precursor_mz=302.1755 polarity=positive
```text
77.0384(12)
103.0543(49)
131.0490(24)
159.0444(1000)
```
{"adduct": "[M+H]+", "formula": "C18H23NO3", "precursor_ion": "C18H24NO3+", "smiles": "C(C)CC1(CO)CCN(C(=O)c2c(C)oc3ccccc23)C1", "instrument": "Bruker timsTOF Pro 2", "collision_energy": "40 eV", "ccs": "172.2"}
